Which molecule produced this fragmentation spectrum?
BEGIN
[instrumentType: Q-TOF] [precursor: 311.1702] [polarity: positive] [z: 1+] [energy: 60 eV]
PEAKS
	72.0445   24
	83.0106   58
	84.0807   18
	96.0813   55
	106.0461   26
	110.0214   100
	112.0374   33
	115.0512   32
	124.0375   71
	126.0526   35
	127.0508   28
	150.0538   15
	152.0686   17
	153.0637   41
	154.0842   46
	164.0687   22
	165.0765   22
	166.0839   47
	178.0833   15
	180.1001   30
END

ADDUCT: [M+H]+
FORMULA: C12H21F3N4O2
SMILES: CNC(=O)NC(=O)CN1CCN(CC(F)(F)F)CC1(C)C
